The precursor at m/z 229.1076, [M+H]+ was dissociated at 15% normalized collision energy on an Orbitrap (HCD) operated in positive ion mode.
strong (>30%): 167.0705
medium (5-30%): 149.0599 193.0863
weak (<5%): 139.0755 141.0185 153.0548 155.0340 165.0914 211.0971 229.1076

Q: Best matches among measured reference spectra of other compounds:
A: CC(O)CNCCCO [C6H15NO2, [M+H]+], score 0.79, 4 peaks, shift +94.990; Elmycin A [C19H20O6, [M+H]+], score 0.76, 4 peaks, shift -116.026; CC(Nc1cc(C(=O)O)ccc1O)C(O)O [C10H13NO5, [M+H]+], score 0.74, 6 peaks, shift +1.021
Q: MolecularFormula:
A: C11H16O5
Q: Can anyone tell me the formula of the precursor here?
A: C11H17O5+
Q: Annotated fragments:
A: 193.0863 C11H13O3+; 167.0705 C9H11O3+; 153.0548 C8H9O3+; 149.0599 C9H9O2+
Q: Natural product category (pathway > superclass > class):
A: Polyketides > Cyclic polyketides
Q: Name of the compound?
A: (7S,8R)-(-)-Chlamydospordiol
Q: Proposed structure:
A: COc1cc(=O)oc(C(C)C(C)O)c1CO
Q: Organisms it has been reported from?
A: Gibberella tricincta
